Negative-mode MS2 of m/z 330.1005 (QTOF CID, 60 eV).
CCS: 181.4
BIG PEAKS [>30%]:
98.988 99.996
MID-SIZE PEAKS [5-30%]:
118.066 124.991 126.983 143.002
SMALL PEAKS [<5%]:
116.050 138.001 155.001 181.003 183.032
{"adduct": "[M-H]-", "formula": "C17H18ClN3O2", "smiles": "O=C(NC(Cc1ccccc1)C(=O)NC1CC1)c1cc(Cl)c[nH]1"}
